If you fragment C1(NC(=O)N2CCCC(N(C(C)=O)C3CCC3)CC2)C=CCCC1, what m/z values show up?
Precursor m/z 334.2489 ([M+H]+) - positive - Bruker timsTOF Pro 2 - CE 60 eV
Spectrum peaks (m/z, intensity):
0-5%: m/z 69.070, 124.076, 124.112, 82.065
5-30%: m/z 167.119, 70.065, 183.112, 96.081, 141.103, 77.039, 114.055, 237.159
30-100%: m/z 98.096, 81.070, 113.071, 79.054
Collision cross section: 183.7
